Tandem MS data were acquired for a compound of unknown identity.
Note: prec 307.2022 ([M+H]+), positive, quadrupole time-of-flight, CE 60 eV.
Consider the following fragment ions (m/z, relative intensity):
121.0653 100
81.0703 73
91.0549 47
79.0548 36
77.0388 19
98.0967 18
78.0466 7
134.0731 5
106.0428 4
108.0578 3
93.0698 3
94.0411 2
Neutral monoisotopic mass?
306.1943
Formula, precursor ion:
C17H27N2O3+
MS2 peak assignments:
121.0653 C8H9O+; 91.0549 C7H7+; 81.0703 C6H9+; 79.0548 C6H7+; 77.0388 C6H5+
The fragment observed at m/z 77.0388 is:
C6H5+
What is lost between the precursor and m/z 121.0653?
C9H18N2O2
Diagnostic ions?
91.0549 = benzyl/tropylium, 77.0388 = phenyl
Composition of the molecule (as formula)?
C17H26N2O3
How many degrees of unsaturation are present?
6
Groups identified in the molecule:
alcohol, methoxy, urea, benzene ring
Top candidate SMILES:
COc1cccc(CC(C)NC(=O)NCC2CCCC2O)c1
